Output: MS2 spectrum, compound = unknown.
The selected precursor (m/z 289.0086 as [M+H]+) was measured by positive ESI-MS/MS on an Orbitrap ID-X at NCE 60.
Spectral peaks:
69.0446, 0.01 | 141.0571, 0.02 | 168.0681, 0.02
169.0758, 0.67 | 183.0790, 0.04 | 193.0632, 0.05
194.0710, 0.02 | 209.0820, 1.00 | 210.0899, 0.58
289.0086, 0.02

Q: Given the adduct [M+H]+, what is the neutral mass? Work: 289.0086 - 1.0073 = 288.0013 Da.
The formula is C12H9BrN4 (+0.9 ppm, RDBE 10).
Interpreting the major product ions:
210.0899 C12H10N4+, loss of a bromine radical (Br)
209.0820 C12H9N4+, loss of hydrogen bromide (BrH)
193.0632 C12H7N3+, loss of BrH3N
Q: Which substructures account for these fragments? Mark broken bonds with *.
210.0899 *c1ccc2[nH]cc(-c3ccnc(N)n3)c2c1
209.0820 *c1ccc2[nH]cc(-c3ccnc(N)n3)c2c1
193.0632 *c1ccc2[nH]cc(-c3ccnc(*)n3)c2c1
Annotated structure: 4-(5-bromo-1H-indol-3-yl)pyrimidin-2-amine (C12H9BrN4), Nc1nccc(-c2c[nH]c3ccc(Br)cc23)n1
Compound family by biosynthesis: Alkaloids / Histidine alkaloids
